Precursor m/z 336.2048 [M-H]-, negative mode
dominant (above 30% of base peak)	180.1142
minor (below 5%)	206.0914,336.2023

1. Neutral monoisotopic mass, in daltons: 337.2114
2. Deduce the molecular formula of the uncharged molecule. C16H27N5O3
3. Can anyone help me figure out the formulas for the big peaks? 180.1142 C9H14N3O-
4. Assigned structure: CCc1n[nH]c(=O)c(CNC(=O)NCCN2CCOCC2)c1CC
5. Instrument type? Bruker timsTOF Pro 2
6. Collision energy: 20 eV
7. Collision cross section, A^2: 177.8
